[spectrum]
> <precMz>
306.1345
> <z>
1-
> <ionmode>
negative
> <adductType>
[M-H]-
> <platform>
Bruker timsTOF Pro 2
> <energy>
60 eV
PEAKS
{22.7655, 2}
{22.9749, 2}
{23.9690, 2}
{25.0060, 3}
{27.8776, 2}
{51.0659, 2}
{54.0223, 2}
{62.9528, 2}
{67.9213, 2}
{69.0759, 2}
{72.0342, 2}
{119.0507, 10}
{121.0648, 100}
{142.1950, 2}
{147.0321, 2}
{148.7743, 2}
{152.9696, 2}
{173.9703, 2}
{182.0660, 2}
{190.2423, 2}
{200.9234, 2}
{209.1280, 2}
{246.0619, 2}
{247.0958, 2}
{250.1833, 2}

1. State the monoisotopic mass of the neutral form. 307.1420
2. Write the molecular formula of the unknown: C16H21NO5
3. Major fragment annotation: 121.0648 C8H9O-; 119.0507 C8H7O-
4. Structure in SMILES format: O=C(c1cc(C)c(OC)c(C)c1)N1CCOCC1CC(=O)O
